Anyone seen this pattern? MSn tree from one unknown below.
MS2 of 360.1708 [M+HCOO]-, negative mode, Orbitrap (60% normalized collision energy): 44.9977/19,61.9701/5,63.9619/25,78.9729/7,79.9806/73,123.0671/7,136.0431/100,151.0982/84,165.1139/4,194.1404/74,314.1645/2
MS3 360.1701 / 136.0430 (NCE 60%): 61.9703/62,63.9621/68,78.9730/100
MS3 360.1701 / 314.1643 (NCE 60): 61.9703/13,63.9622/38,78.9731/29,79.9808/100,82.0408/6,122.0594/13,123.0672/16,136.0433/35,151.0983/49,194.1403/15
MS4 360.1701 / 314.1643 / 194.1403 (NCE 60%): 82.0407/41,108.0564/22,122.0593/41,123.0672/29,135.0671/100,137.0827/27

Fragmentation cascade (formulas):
C14H26N5O4S-, minus C10H16N4O2 gives C4H10NO2S-
C14H26N5O4S-, minus CH2O2 gives C13H24N5O2S-, minus C4H8O2S gives C9H16N5-
State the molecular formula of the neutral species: C13H25N5O2S. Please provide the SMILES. C(CC)CS(=O)(=O)NCCNc1cc(NCC)nc(C)n1.
